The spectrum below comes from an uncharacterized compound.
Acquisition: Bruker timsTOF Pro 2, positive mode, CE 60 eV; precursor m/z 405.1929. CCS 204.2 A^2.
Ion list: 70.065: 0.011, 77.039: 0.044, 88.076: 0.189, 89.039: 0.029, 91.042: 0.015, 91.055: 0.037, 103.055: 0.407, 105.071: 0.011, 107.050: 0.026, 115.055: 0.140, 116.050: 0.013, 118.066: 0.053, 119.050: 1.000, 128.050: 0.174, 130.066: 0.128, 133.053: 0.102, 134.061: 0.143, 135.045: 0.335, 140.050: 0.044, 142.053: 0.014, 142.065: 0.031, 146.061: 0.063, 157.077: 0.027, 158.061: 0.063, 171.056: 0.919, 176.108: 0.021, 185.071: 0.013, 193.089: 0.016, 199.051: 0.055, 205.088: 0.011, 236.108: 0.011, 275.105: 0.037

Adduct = [M+H]+
Fragments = 171.056 C10H7N2O+; 128.050 C9H6N+; 115.055 C9H7+; 103.055 C8H7+; 88.076 C4H10NO+
Diagnostic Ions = 91.055 = benzyl/tropylium, 77.039 = phenyl
Formula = C23H24N4O3
Smiles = COc1ccc(-c2nc(C#N)c(NCC(c3ccccc3)N3CCOCC3)o2)cc1
